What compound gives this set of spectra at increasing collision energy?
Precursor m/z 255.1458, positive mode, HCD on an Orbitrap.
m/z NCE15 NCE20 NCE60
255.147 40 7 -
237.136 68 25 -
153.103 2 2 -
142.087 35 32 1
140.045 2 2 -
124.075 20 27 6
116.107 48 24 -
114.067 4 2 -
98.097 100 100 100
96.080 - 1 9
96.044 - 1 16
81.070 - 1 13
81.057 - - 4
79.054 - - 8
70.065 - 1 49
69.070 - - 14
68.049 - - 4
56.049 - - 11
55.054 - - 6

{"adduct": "[M+H]+", "formula": "C11H18N4O3", "smiles": "Cc1nc(CNC(=O)N2CCCC(C)(O)C2)no1"}
